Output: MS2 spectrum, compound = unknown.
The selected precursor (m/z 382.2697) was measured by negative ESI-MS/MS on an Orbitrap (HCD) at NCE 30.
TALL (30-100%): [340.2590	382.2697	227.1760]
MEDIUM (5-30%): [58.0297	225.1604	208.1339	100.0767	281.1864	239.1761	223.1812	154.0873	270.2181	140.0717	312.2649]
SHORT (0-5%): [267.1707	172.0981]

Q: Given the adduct [M-H]-, what is the neutral mass? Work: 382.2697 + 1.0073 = 383.2770 Da.
formula_candidates=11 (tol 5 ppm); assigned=C20H37N3O4; error=-3.7 ppm; rdbe=4
So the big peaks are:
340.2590 C18H34N3O3-, loss of ketene (C2H2O)
281.1864 C15H25N2O3-, loss of C5H11NO
227.1760 C12H23N2O2-, loss of C8H13NO2
225.1604 C12H21N2O2-, loss of C8H15NO2
208.1339 C12H18NO2-, loss of C8H18N2O2
100.0767 C5H10NO-, loss of C15H26N2O3
58.0297 C2H4NO-, loss of C18H32N2O3
Compound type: Carboxylic acids and derivatives / Amino acids, peptides, and analogues
Matched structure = Calpain inhibitor I, C20H37N3O4, C(CC)CC(C=O)NC(=O)C(CC(C)C)NC(=O)C(CC(C)C)NC(C)=O
